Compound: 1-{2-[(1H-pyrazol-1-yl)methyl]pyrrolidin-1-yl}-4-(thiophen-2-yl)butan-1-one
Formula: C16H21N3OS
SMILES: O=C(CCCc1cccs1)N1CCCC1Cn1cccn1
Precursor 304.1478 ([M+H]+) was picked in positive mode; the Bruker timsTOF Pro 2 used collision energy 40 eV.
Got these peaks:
m_z=84.0818 | int=0.597 / m_z=97.0116 | int=0.274 / m_z=111.0269 | int=0.063 / m_z=125.0425 | int=0.108 / m_z=135.0267 | int=0.108 / m_z=138.0919 | int=0.775 / m_z=153.0377 | int=0.156 / m_z=236.1111 | int=1.000
CCS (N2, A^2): 165.5
